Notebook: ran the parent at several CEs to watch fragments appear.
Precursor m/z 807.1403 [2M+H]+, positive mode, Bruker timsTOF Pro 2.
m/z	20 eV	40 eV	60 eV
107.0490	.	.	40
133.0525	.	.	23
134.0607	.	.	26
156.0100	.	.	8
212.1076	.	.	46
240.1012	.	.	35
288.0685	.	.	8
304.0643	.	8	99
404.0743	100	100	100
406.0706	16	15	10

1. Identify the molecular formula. C18H17N3O4S2
2. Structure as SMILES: Cc1ccc(OCC(=O)Nc2ccc(S(=O)(=O)Nc3nccs3)cc2)cc1
